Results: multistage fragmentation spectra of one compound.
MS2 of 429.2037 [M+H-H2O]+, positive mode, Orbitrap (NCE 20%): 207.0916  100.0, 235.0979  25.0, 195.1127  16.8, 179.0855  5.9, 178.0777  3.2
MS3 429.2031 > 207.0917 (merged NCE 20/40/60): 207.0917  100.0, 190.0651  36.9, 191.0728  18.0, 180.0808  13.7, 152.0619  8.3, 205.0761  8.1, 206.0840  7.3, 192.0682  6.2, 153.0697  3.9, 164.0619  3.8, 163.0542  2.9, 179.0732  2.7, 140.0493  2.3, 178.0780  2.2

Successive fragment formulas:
C24H25N6O2+ -(C10H14N4O2)-> C14H11N2+
Molecular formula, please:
C24H26N6O3
Please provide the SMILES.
CCCc1nc(C(C)(C)O)c(C(=O)O)n1Cc1ccc(-c2ccccc2-c2nn[nH]n2)cc1
Identify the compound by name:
Olmesartan
